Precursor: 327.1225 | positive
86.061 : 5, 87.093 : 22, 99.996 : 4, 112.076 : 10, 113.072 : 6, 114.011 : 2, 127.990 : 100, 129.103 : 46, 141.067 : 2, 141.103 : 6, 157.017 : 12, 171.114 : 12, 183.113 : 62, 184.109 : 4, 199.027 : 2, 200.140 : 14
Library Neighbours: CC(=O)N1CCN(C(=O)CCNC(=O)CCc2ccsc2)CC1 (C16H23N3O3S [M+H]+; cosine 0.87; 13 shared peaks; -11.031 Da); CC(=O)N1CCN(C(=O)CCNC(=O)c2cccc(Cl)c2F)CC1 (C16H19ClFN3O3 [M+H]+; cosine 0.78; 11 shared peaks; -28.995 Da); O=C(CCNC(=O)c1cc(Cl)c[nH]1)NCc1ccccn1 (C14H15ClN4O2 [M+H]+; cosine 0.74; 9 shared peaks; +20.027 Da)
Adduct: [M+H]+
Neutral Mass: 326.1146
Formula: C14H19ClN4O3
Smiles: c1[nH]c(C(=O)NCCC(=O)N2CCN(C(C)=O)CC2)cc1Cl
Name: N-[3-(4-acetylpiperazin-1-yl)-3-oxopropyl]-4-chloro-1H-pyrrole-2-carboxamide
Instrument: Bruker timsTOF Pro 2
Collision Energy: 40 eV
Ccs: 179.8
